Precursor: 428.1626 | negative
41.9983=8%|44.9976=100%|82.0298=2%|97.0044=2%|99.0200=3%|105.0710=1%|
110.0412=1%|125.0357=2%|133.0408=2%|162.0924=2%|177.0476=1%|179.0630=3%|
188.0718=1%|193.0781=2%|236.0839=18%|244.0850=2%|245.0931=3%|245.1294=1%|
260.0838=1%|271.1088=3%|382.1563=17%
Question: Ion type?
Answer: [M+HCOO]-
Question: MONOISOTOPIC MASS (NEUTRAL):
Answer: 383.1645
Question: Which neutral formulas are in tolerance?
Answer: C21H22FN3O3 (-0.3 ppm), C17H21N9S (+0.9 ppm), C14H22FN9OS (-2.1 ppm), C19H27FNO4P (-4.6 ppm), C14H27F2N5OS2 (+4.9 ppm); 43 CHNOPSFCl formulas within 5 ppm
Question: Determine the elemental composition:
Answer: C21H22FN3O3
Question: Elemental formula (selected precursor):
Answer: C22H23FN3O5-
Question: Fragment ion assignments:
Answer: 382.1563 C21H21FN3O3-; 236.0839 C11H11FN3O2-; 41.9983 CNO-
Question: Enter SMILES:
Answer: O=C(CN1CCN(c2ccc(F)cc2)C1=O)NCC1Cc2ccccc2CO1
Question: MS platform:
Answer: Orbitrap ID-X, MSn scans merged into one pseudo-MS2
Question: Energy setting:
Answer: merged NCE 15/20/40/60
